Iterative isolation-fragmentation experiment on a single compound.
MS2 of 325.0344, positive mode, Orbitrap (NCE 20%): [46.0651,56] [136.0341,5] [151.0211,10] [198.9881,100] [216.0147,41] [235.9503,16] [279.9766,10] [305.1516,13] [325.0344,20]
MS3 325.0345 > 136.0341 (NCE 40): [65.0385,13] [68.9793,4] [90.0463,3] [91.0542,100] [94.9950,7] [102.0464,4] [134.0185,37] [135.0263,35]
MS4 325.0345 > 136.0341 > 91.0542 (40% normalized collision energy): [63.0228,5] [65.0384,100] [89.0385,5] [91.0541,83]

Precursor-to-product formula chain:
C10H17N2O4S3+ -(C2H9N2O4S2)-> C8H8S+ -(CHS)-> C7H7+
ADDUCT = [M+H]+
FORMULA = C10H16N2O4S3
NAME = dorzolamide
SMILES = CCNC1CC(C)S(=O)(=O)c2sc(S(N)(=O)=O)cc21
